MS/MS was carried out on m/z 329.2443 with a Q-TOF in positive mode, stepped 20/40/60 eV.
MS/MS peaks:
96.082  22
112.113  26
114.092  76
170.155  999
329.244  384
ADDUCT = [M+H]+
FORMULA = C17H32N2O4
PRECURSOR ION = C17H33N2O4+
FRAGMENTS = 170.155 C10H20NO+, 114.092 C6H12NO+
RDBE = 3
SMILES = CC(C)CC(NC(=O)C(C(C)C)N1CC(C)OC(C)C1)C(=O)O
NAME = (2R)-2-[2-(2,6-dimethylmorpholin-4-yl)-3-methylbutanamido]-4-methylpentanoic acid
